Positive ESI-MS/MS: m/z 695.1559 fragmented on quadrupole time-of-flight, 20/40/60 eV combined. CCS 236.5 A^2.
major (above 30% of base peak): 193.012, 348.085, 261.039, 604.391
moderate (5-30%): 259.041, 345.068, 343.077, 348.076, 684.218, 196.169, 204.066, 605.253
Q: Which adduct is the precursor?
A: [2M+H]+
Q: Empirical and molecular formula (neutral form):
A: C16H14FN3O3S
Q: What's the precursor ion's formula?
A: C32H29F2N6O6S2+
Q: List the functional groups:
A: amide; benzene ring; morpholine; thiophene; aryl fluoride
Q: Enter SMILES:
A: Cc1c(C(=O)N2CCOCC2c2ncon2)sc2cccc(F)c12
Q: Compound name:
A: 4-(4-fluoro-3-methyl-1-benzothiophene-2-carbonyl)-3-(1,2,4-oxadiazol-3-yl)morpholine
